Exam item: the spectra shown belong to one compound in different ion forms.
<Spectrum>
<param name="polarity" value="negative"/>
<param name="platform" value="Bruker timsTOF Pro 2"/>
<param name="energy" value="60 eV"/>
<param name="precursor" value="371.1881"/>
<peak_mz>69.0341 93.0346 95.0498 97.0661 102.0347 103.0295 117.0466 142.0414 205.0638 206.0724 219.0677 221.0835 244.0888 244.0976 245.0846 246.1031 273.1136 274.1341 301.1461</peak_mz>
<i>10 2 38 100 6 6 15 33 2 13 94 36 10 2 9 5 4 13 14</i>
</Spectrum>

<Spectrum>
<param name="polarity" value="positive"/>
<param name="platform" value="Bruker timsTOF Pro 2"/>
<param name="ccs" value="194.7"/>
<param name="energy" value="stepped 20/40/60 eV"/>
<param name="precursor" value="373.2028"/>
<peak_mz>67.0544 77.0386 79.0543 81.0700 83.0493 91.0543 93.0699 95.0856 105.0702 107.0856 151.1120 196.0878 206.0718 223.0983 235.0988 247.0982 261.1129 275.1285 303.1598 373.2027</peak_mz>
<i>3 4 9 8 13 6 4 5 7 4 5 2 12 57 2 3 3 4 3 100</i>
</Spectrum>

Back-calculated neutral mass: 372.1954 from 371.1881 as [M-H]-, 372.1955 from 373.2028 as [M+H]+.
Formula	C23H24N4O
Fragments	from the [M-H]- precursor, 221.0835 C13H9N4-; 219.0677 C13H7N4-; 142.0414 C8H4N3-; 97.0661 C6H9O-; 95.0498 C6H7O-
Smiles	c1cncc(-c2nc(NC3C4CCOC4C34CCCC4)c3ccccc3n2)c1
